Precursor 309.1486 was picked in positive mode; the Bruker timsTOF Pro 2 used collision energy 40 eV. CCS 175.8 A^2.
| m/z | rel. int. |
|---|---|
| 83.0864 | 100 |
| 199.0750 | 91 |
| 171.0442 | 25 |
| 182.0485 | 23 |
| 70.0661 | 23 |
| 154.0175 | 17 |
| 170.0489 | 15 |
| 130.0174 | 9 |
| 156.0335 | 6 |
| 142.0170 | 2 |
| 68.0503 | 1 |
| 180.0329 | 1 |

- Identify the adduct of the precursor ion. [M+H]+
- Neutral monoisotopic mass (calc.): 308.1404
- Predicted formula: C15H21ClN4O
- Assign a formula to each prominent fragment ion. 199.0750 C8H12ClN4+; 182.0485 C8H9ClN3+; 171.0442 C6H8ClN4+; 83.0864 C6H11+; 70.0661 C4H8N+
- What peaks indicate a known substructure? 70.0661 = pyrrolinium (proline/pyrrolidine immonium)
- Please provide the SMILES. O=C(C1CCCCC1)N1CCC(Nc2ncc(Cl)cn2)C1
- What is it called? 5-chloro-N-(1-cyclohexanecarbonylpyrrolidin-3-yl)pyrimidin-2-amine
